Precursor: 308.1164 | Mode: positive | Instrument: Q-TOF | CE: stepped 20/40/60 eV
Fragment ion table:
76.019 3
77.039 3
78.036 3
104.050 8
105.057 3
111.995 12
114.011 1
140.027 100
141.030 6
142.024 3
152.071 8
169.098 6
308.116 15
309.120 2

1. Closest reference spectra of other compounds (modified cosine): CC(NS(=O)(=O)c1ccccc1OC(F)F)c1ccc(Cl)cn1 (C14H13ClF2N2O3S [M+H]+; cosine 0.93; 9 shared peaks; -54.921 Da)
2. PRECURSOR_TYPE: [M+H]+
3. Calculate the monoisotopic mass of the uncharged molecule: 307.1088
4. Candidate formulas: C15H18ClN3O2 (+1.2 ppm), C13H22FNO2S2 (+5.0 ppm), C11H14ClN9 (+9.9 ppm); 42 CHNOPSFCl formulas within 10 ppm
5. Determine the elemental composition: C15H18ClN3O2
6. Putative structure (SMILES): c1(C(=O)NC(C)c2ccc(Cl)cn2)cc(C(C)(C)C)on1
